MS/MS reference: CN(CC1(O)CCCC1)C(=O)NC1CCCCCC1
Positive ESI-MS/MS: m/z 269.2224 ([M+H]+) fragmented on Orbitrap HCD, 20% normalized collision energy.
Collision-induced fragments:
>30%: 112.1119 [C7H14N+]	251.2117 [C15H27N2O+]	130.1224 [C7H16NO+] | 5-30%: 269.2224 [C15H29N2O2+]
